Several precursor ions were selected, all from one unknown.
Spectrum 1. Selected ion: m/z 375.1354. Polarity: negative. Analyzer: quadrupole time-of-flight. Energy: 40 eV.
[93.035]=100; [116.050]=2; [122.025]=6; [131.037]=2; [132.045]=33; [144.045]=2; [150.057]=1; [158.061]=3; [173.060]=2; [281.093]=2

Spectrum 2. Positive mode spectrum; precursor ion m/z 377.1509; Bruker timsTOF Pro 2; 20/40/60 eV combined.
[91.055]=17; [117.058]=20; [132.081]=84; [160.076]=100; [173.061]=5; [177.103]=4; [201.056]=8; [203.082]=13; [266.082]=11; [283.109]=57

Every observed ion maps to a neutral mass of 376.1427 from 375.1354 as [M-H]-, 376.1436 from 377.1509 as [M+H]+.
Q: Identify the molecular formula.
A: C22H20N2O4
Q: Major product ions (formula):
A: from the [M-H]- precursor, 132.045 C8H6NO-; 122.025 C6H4NO2-; 93.035 C6H5O-
Q: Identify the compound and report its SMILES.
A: O=C(NCCN1C(=O)Cc2ccccc21)c1occc1COc1ccccc1
